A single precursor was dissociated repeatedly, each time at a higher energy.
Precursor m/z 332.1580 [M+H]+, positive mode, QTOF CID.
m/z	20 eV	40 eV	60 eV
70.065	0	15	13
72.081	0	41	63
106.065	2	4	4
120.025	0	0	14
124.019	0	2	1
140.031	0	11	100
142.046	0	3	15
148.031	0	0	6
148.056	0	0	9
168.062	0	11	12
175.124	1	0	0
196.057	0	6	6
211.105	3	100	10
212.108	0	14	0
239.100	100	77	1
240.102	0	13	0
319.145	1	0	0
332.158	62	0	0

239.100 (C12H13F2N2O+) rules the low-energy spectrum, and 140.031 (C7H4F2N+) rules the high-energy one.
Candidate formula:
C18H19F2N3O
Assigned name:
1-(2,6-difluorophenyl)-3-{methyl[2-(pyridin-2-yl)ethyl]amino}pyrrolidin-2-one
Proposed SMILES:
C1CC(N(C)CCc2ccccn2)C(=O)N1c1c(F)cccc1F
